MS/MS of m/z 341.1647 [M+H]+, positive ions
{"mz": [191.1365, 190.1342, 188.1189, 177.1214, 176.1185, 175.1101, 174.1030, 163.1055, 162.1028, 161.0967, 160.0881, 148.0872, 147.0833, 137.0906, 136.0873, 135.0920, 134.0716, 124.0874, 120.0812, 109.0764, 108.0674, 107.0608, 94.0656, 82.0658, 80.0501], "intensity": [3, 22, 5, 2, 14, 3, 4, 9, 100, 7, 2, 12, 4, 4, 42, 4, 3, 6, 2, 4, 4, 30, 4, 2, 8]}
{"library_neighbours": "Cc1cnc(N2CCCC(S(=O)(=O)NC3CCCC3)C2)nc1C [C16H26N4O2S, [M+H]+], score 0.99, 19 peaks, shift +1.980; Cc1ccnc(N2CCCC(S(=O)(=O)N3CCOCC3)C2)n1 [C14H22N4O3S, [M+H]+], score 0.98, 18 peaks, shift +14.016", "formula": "C15H24N4O3S", "fragments": "190.1342 C11H16N3+; 176.1185 C10H14N3+; 162.1028 C9H12N3+; 136.0873 C7H10N3+; 107.0608 C6H7N2+", "rdbe": "6", "smiles": "Cc1cnc(N2CCCC(S(=O)(=O)N3CCOCC3)C2)nc1C", "instrument": "Bruker timsTOF Pro 2", "collision_energy": "60 eV", "ccs": "176.4"}
